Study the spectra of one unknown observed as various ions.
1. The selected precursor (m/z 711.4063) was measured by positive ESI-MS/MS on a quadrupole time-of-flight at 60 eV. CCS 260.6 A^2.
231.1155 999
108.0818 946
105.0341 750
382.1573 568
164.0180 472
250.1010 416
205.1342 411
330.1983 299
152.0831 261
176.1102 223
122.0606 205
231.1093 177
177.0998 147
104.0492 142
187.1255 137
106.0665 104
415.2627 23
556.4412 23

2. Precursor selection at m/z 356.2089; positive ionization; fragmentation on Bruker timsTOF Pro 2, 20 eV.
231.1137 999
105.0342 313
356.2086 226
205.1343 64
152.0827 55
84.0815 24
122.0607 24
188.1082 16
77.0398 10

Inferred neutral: 355.1995 from 711.4063 as [2M+H]+, 355.2016 from 356.2089 as [M+H]+
- Provide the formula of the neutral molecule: C19H25N5O2
- Identify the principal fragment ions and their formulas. from the [2M+H]+ precursor, 205.1342 C12H17N2O+; 152.0831 C7H10N3O+; 122.0606 C7H8NO+; 108.0818 C7H10N+; 105.0341 C7H5O+
- Report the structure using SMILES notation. CC(C)n1cc(NC(=O)N2CCC(NC(=O)c3ccccc3)CC2)cn1
